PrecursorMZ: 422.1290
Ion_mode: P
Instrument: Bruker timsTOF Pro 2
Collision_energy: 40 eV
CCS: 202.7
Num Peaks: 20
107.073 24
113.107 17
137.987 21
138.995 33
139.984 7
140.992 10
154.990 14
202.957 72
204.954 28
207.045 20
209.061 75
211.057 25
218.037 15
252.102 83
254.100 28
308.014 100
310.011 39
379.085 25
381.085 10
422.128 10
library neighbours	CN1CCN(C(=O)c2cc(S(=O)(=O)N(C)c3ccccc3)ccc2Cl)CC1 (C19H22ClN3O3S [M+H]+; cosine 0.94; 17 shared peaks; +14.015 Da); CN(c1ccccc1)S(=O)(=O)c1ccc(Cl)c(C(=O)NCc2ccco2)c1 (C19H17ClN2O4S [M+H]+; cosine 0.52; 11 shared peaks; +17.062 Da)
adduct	[M+H]+
neutral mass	421.1227
formula	C20H24ClN3O3S
smiles	CCN1CCN(C(=O)c2cc(S(=O)(=O)N(C)c3ccccc3)ccc2Cl)CC1
